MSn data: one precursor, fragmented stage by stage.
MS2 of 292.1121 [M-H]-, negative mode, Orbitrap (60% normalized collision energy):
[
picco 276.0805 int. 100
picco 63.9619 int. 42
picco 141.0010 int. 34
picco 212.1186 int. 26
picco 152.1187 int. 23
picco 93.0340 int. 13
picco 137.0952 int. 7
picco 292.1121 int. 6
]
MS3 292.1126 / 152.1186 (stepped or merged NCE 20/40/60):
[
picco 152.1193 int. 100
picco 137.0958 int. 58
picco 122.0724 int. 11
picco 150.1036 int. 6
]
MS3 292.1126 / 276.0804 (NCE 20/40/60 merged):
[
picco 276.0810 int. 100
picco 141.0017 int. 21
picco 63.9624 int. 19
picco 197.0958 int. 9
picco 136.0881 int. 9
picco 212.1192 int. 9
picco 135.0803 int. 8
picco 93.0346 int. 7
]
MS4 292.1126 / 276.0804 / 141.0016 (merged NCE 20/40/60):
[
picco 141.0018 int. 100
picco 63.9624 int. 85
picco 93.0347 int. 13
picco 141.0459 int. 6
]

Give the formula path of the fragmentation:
C14H18N3O2S-, minus C6H4O2S gives C8H14N3-
C14H18N3O2S-, minus CH4 gives C13H14N3O2S-, minus C7H9N3 gives C6H5O2S-
{"formula": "C14H19N3O2S", "smiles": "Cn1nc(C(C)(C)C)cc1NS(=O)(=O)c1ccccc1"}
